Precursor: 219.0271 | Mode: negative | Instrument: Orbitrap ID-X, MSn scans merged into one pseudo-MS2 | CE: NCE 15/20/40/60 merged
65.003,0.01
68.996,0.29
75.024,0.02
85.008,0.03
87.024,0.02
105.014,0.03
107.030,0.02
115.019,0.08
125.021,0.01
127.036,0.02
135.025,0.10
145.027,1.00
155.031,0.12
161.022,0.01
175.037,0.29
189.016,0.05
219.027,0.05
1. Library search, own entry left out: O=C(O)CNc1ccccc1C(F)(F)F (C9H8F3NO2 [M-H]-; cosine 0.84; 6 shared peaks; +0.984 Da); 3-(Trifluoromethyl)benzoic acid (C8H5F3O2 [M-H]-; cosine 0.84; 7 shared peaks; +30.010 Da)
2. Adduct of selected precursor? [M-H]-
3. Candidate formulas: C15H8S (-1.3 ppm), C9H7F3O3 (-1.6 ppm), C12H6F2O2 (+3.6 ppm); 8 CHNOPSFCl formulas within 5 ppm
4. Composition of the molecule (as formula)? C9H7F3O3
5. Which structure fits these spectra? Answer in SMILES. FC(F)(F)c1ccc(C(=O)O)c(OC)c1
